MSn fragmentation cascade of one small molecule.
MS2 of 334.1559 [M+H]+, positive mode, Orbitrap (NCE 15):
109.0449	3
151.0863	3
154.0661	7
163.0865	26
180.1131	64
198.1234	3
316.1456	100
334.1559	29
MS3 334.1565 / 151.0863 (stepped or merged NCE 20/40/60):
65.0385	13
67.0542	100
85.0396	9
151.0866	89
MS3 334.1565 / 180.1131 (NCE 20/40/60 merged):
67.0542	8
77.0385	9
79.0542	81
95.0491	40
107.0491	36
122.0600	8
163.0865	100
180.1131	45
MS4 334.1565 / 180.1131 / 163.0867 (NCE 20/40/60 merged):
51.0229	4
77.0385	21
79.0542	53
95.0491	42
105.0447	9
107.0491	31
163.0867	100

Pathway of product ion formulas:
C17H21FN3O3+, minus C9H10FNO2 gives C8H11N2O+
C17H21FN3O3+, minus C8H7FO2 gives C9H14N3O+, minus H3N gives C9H11N2O+
formula	C17H20FN3O3
smiles	Fc1ccc(CC(=O)NCC2CC(c3nc(C)no3)CC2O)cc1
